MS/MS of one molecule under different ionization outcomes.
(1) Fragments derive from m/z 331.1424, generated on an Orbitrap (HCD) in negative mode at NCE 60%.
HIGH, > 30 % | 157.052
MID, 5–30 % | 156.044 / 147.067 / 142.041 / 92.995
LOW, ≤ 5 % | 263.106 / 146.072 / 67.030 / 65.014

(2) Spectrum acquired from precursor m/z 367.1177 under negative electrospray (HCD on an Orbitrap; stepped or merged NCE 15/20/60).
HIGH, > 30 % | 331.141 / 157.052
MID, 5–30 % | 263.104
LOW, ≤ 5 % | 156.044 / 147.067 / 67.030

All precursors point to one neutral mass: 332.1497 from 331.1424 as [M-H]-, 332.1483 from 367.1177 as [M+Cl]-.
Question: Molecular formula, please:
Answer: C17H16N8
Question: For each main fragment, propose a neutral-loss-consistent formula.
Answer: from the [M+Cl]- precursor, 331.141 C17H15N8-; 157.052 C8H5N4-; 156.044 C8H4N4-
Question: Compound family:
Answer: Organoheterocyclic compounds > Benzimidazoles
Question: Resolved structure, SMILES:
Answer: c1cc(Nc2cc(C3CC3)[nH]n2)nc(Nc2ccc3nc[nH]c3c2)n1
